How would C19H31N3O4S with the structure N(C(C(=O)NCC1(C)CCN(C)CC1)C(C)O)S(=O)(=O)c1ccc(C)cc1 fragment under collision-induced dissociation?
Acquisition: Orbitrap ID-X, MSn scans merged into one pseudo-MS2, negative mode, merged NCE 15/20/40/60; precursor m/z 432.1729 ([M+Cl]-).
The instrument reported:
- 155.017 : 1000
- 396.196 : 832
- 63.962 : 249
- 91.055 : 130
- 89.024 : 94
- 107.050 : 33
